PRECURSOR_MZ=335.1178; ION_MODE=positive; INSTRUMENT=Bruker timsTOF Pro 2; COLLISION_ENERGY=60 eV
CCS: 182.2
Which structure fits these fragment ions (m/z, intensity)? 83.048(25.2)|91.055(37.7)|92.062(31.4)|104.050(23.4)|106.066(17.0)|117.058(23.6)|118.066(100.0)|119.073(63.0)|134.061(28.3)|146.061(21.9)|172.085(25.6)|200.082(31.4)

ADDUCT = [M+H]+
NEUTRAL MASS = 334.1100
PRECURSOR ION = C15H19N4O3S+
FRAGMENTS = 134.061 C8H8NO+; 119.073 C8H9N+; 118.066 C8H8N+; 92.062 C7H8+; 91.055 C7H7+
DIAGNOSTIC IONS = 91.055 = benzyl/tropylium
FORMULA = C15H18N4O3S
RDBE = 9
GROUPS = lactam; aniline nitrogen; sulfonamide; benzene ring; pyrazole
SMILES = CC(C)n1nccc1NS(=O)(=O)c1ccc2c(c1)CCC(=O)N2
